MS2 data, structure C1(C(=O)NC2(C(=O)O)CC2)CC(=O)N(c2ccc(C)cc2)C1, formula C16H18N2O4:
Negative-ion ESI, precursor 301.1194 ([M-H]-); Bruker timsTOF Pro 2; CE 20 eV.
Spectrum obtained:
100.040 165
106.065 41
109.017 76
137.047 21
138.056 996
150.056 135
174.093 26
182.046 240
194.046 285
257.130 60
301.119 999
CCS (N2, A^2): 182.2
